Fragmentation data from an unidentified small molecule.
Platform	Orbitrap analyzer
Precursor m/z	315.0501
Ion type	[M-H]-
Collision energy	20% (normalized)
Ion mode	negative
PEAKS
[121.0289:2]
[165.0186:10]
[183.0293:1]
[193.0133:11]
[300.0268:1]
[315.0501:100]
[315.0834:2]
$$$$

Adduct [M-H]- -> M = 315.0501 + 1.0073 = 316.0574 Da
Formula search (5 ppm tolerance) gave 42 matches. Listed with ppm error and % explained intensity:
C11H13ClN4O5 -0.2 ppm, 96%
C10H13N4O6P +0.3 ppm, 96%
C14H14F2O4S -2.2 ppm, 100%
C16H12O7 -2.9 ppm, 100%
C7H14F2N6O2S2 -4.4 ppm, 100%
Coverage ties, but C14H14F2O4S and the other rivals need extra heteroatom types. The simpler C16H12O7 is right (-2.9 ppm; RDBE 11).
Main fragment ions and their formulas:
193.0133 C9H5O5-, loss of C7H6O2
165.0186 C8H5O4-, loss of C8H6O3
Output: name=Azaleatin; formula=C16H12O7; smiles=COc1cc(O)cc2oc(-c3ccc(O)c(O)c3)c(O)c(=O)c12
Identify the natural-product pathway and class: Shikimates and Phenylpropanoids / Flavonoids / Flavonols
